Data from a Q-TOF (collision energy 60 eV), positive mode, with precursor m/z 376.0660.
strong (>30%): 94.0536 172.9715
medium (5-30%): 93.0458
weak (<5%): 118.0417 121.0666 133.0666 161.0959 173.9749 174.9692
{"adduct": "[M+H]+", "neutral_mass": "375.0582", "precursor_ion": "C17H19BrN3O2+", "fragments": "172.9715 C5H6BrN2+, 94.0536 C5H6N2+, 93.0458 C5H5N2+", "formula": "C17H18BrN3O2", "rdbe": "10", "groups": "methoxy; urea; benzene ring; pyridine; aryl bromide", "smiles": "COc1cccc(C2(NC(=O)Nc3ccncc3Br)CCC2)c1"}
